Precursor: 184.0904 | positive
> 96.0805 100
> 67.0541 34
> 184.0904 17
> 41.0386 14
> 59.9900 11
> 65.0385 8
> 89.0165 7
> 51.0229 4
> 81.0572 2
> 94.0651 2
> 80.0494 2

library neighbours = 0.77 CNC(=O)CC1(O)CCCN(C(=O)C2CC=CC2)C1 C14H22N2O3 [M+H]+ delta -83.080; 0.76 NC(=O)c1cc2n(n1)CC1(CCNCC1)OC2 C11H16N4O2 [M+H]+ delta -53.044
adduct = [M+H]+
formula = C8H13N3S
smiles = C#CC(C)(C)N1CNC(=S)NC1
instrument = Orbitrap ID-X, MSn scans merged into one pseudo-MS2
collision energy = NCE 15/20/40/60 merged
